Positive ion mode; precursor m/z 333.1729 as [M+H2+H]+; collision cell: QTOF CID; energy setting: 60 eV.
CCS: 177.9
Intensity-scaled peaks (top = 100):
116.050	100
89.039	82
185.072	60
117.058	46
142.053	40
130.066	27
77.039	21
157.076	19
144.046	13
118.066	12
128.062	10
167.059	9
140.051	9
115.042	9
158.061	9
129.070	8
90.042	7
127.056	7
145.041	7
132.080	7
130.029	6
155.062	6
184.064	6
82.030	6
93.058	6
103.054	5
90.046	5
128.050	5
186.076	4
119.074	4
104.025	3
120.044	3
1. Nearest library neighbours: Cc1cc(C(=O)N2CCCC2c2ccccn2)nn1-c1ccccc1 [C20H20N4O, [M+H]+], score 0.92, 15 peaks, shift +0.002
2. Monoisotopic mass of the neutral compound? 330.1514
3. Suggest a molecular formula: C17H22N4OS
4. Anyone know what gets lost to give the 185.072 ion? C6H16N2S
5. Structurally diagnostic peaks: 77.039 = phenyl
6. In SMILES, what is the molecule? Cc1ccc(CN2CCSCC2)cc1NC(=O)c1cnn(C)c1
7. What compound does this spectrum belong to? 1-methyl-N-{2-methyl-5-[(thiomorpholin-4-yl)methyl]phenyl}-1H-pyrazole-4-carboxamide
